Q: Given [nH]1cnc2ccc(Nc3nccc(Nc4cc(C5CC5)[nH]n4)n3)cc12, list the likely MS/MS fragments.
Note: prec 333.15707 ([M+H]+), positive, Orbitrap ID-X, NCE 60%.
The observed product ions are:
# intense
148.08694 175.09790
# moderate
79.05418 134.07126 158.07135 159.06659 210.07759 227.10414
